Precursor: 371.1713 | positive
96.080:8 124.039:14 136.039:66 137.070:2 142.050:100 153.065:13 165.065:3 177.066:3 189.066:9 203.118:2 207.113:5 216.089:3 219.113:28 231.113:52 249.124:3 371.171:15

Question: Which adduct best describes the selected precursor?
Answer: [M+H]+
Question: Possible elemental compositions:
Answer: C19H22N4O4 (-0.2 ppm), C12H28ClN6O3P (-2.4 ppm), C14H22F4N4O3 (+3.3 ppm), C16H23FN4O5 (-3.3 ppm); 38 CHNOPSFCl formulas within 5 ppm
Question: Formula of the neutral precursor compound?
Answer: C19H22N4O4
Question: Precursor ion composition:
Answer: C19H23N4O4+
Question: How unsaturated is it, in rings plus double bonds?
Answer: 11
Question: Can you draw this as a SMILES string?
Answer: Cc1nc(C(=O)N2CC3(CCN(C(=O)c4ccn(C)c(=O)c4)C3)C2)c(C)o1
Question: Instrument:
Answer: Orbitrap ID-X
Question: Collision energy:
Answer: NCE 30
